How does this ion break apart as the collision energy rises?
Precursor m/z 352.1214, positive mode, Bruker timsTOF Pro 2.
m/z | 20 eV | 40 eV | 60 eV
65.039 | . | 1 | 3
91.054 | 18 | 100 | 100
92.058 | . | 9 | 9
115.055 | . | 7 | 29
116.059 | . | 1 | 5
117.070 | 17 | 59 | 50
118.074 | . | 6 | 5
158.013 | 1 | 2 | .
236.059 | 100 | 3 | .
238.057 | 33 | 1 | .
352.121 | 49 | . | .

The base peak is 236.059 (C11H11ClN3O+) when the collision energy is low and 91.054 (C7H7+) when it is high.
ADDUCT: [M+H]+
FORMULA: C20H18ClN3O
SMILES: O=c1c(Cl)c(NC2CCc3ccccc32)cnn1Cc1ccccc1
NAME: 2-benzyl-4-chloro-5-[(2,3-dihydro-1H-inden-1-yl)amino]-2,3-dihydropyridazin-3-one
